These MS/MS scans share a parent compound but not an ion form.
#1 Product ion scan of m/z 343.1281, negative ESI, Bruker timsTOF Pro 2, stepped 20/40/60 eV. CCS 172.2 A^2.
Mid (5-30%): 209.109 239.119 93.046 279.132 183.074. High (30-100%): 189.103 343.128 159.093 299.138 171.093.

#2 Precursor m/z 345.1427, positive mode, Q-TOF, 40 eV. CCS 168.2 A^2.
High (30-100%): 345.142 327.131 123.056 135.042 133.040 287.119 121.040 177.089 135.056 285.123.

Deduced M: 344.1354 from 343.1281 as [M-H]-, 344.1354 from 345.1427 as [M+H]+.
Assigned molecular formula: C16H19F3N2O3. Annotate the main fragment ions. from the [M-H]- precursor, 299.138 C15H18F3N2O-, 209.109 C14H13N2-, 189.103 C11H13N2O-, 171.093 C11H11N2-, 159.093 C10H11N2-. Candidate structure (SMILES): O=C(O)c1cccnc1N1CCC(C(F)(F)F)C2(CCOCC2)C1.
